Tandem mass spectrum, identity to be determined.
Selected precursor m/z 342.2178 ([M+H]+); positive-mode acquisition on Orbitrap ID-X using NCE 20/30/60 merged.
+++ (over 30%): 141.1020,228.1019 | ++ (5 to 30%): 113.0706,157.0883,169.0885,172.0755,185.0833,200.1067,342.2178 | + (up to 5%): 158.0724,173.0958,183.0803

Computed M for [M+H]+: 342.2178 - 1.0073 = 341.2105
Note: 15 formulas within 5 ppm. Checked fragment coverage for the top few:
C11H29FN7O2P +0.3 ppm, 80%
C20H27N3O2 +0.6 ppm, 100%
C10H25F2N9O2 +1.7 ppm, 86%
C12H31N5O4S +2.5 ppm, 51%
Top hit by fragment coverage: C20H27N3O2 [+0.6 ppm, RDBE 9]
Peak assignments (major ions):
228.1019 C14H14NO2+, loss of C6H14N2
200.1067 C13H14NO+, loss of C7H14N2O
185.0833 C12H11NO+, loss of C8H17N2O
172.0755 C11H10NO+, loss of C9H18N2O
169.0885 C12H11N+, loss of C8H17N2O2
141.1020 C7H13N2O+, loss of C13H15NO
113.0706 C5H9N2O+, loss of C15H19NO
Spectrum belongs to 1-[1-ETHYL-4-(4-METHOXYPHENYL)-1H-PYRROLE-2-CARBONYL]-4-METHYL-1,4-DIAZEPANE (C20H27N3O2); structure given as CCn1cc(-c2ccc(OC)cc2)cc1C(=O)N1CCCN(C)CC1.
